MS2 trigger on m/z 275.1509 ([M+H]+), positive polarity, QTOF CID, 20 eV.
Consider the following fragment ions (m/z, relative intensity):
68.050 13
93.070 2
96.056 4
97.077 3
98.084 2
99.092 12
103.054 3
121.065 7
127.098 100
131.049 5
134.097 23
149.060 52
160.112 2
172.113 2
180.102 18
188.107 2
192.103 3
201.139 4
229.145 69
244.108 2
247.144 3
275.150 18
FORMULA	C14H18N4O2
GROUPS	carboxylic acid, tertiary amine, benzene ring
SMILES	Cc1ccccc1C(C(=O)O)N(C)Cc1cn(C)nn1
